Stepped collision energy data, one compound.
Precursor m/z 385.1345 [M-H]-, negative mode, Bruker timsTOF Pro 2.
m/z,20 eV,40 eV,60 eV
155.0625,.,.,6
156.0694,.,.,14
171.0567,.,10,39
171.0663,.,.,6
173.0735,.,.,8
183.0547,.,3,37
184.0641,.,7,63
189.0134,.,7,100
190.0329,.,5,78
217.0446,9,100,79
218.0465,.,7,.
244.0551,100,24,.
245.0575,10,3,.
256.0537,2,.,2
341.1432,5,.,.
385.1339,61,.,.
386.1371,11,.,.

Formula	C19H22N4O3S
Smiles	C1(CC)(CNC(=O)Nc2nc(-c3ccc4c(c3)CCC(=O)N4)cs2)COC1
